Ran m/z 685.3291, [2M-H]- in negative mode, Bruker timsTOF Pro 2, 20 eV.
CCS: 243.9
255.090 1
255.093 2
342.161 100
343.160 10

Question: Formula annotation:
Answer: C14H25N5O3S
Question: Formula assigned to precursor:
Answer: C28H49N10O6S2-
